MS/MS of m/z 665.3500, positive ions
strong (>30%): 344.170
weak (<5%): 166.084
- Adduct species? [2M+Na]+
- Which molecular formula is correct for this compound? C15H23N5O3
- List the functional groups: carboxylic acid, urea, piperidine, pyrimidine
- Suggested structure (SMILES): CN(C)c1nccc(CNC(=O)N2CCCC(CC(=O)O)C2)n1
- Identify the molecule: 2-[1-({[2-(dimethylamino)pyrimidin-4-yl]methyl}carbamoyl)piperidin-3-yl]acetic acid
- Which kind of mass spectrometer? Bruker timsTOF Pro 2
- Energy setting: 40 eV
- Collision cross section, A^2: 241.8
